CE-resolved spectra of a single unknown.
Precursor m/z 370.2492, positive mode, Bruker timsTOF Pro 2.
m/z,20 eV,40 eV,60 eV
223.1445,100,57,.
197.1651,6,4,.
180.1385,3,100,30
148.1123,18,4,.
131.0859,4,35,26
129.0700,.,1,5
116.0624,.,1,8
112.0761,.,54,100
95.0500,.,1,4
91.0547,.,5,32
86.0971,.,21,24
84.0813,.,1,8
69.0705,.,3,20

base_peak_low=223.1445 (C12H19N2O2+); base_peak_high=112.0761 (C6H10NO+)
Question: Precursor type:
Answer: [M+H]+
Question: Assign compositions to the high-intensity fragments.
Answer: 223.1445 C12H19N2O2+, 180.1385 C11H18NO+, 148.1123 C10H14N+, 131.0859 C10H11+, 112.0761 C6H10NO+, 91.0547 C7H7+, 86.0971 C5H12N+, 69.0705 C5H9+
Question: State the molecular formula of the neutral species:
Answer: C22H31N3O2
Question: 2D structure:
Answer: O=C(NC1CCC(C(=O)N2CCCCC2)C1)NC1CCC1c1ccccc1
